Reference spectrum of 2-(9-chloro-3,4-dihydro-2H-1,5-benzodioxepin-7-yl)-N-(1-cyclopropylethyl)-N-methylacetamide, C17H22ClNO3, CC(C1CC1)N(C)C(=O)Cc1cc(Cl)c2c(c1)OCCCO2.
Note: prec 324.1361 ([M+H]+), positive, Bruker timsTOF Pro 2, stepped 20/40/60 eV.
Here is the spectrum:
strong (>30%): 256.074 [C12H15ClNO3+] 324.137 [C17H23ClNO3+] 197.037 [C10H10ClO2+]
medium (5-30%): 169.006 [C8H6ClO2+] 100.113 [C6H14N+] 69.070 [C5H9+]
